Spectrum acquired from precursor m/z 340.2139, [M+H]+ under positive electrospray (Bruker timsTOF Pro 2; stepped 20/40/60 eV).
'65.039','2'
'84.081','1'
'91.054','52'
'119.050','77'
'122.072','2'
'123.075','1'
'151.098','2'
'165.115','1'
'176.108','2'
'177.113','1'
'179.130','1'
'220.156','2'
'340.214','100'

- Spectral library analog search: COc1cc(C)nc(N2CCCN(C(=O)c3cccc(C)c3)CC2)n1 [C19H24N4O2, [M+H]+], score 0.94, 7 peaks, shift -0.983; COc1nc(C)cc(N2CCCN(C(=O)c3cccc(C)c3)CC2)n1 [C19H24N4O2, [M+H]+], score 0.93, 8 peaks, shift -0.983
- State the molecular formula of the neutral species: C19H25N5O
- Assign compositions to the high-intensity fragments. 119.050 C8H7O+; 91.054 C7H7+
- Groups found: amide; benzene ring; pyrimidine
- Propose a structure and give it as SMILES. Cc1cccc(C(=O)N2CCCN(c3ccnc(N(C)C)n3)CC2)c1
